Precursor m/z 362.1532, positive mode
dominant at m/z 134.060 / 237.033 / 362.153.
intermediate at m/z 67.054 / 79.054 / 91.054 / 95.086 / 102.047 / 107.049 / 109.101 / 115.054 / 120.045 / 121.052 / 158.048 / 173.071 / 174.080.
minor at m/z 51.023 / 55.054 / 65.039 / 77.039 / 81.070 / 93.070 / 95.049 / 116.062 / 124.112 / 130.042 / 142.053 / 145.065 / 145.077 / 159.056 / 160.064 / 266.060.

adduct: [M+H]+
candidate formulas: C18H23N3O3S (-0.2 ppm), C17H25ClFNO4 (+0.9 ppm), C11H23N9OS2 (-2.1 ppm), C13H26F3N3OS2 (-2.8 ppm); 39 CHNOPSFCl formulas within 5 ppm
formula: C18H23N3O3S
fragments: 237.033 C10H9N2O3S+, 173.071 C10H9N2O+, 158.048 C9H6N2O+, 91.054 C7H7+, 67.054 C5H7+
rdbe: 9
smiles: COc1ccccc1-n1cc(S(=O)(=O)N2CC3(CCCCC3)C2)cn1
instrument: Orbitrap ID-X, MSn scans merged into one pseudo-MS2
collision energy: merged NCE 15/20/40/45/60
